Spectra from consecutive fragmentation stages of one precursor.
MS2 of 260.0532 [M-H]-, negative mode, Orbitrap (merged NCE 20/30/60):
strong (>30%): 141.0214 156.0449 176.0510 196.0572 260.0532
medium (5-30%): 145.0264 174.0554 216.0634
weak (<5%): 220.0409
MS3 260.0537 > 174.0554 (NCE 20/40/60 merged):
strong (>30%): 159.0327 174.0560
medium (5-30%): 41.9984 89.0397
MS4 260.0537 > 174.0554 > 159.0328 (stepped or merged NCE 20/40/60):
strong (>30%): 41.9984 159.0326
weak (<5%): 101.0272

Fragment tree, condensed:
C11H9F3NO3- -(CHF3O)-> C10H8NO2- -(CH3)-> C9H5NO2-
State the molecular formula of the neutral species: C11H10F3NO3. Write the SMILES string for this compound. O=C(c1cccc(C(F)(F)F)c1)N(C)CC(=O)O.
